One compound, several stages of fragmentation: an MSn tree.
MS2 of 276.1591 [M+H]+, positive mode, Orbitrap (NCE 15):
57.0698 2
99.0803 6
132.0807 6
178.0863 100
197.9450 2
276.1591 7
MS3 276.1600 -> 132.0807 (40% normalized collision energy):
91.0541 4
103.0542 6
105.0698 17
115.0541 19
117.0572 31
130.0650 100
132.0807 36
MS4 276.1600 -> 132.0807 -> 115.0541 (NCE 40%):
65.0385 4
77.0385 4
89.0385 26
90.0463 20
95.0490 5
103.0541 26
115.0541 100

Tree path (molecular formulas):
C16H22NO3+ -(C7H12O3)-> C9H10N+ -(H3N)-> C9H7+
Formula: C16H21NO3
Smiles: CC(C)(C)CC(=O)N1Cc2ccccc2CC1C(=O)O
